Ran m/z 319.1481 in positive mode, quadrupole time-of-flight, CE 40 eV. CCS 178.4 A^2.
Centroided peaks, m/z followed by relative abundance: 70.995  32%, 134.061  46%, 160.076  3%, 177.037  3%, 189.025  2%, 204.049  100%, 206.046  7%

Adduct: [M+H]+
Neutral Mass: 318.1402
Formula: C17H22N2O2S
Rdbe: 8
Smiles: COc1cccc(-c2nc(CNC(C)C3CCCO3)cs2)c1
Name: {[2-(3-methoxyphenyl)-1,3-thiazol-4-yl]methyl}[1-(oxolan-2-yl)ethyl]amine
